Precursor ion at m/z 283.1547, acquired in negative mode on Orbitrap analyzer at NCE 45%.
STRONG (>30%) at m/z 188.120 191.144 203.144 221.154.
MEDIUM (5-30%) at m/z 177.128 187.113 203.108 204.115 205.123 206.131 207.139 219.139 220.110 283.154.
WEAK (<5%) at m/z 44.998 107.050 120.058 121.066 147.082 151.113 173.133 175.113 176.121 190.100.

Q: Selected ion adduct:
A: [M-H]-
Q: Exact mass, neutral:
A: 284.1624
Q: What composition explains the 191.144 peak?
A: C13H19O-
Q: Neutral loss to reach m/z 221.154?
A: CH2O3
Q: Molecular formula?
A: C15H24O5
Q: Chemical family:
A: Alpha hydroxy acids and derivatives
Q: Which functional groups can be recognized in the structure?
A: carboxylic acid, alcohol
Q: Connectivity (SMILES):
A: CC1(C)CCCC2(C)C1C(O)C=C(CO)C2(O)C(=O)O
